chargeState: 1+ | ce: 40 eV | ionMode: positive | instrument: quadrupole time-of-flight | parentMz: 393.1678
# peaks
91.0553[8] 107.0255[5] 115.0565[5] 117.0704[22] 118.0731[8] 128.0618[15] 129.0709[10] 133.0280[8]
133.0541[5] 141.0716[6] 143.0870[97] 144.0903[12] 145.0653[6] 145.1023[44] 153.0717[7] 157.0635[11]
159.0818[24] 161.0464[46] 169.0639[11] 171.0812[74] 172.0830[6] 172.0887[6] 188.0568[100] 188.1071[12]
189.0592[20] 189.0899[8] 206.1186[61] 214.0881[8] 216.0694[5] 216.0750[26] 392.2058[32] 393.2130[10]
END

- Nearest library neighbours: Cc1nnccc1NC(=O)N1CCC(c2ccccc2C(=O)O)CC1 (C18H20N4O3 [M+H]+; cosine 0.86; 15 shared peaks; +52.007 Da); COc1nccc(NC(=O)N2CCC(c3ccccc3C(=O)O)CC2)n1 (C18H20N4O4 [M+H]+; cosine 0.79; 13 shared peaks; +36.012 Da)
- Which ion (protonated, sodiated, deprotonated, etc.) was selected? [M+H]+
- From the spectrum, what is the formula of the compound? C20H20N6O3
- Identify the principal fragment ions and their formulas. 206.1186 C12H16NO2+, 188.0568 C8H6N5O+, 171.0812 C12H11O+, 159.0818 C11H11O+, 145.1023 C11H13+, 143.0870 C11H11+, 128.0618 C10H8+, 117.0704 C9H9+
- Double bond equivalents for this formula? 14
- List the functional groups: carboxylic acid; urea; benzene ring; pyridine; piperidine
- State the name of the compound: 2-(1-{[2-(1H-1,2,4-triazol-1-yl)pyridin-3-yl]carbamoyl}piperidin-4-yl)benzoic acid
- What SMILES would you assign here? O=C(O)c1ccccc1C1CCN(C(=O)Nc2cccnc2-n2cncn2)CC1
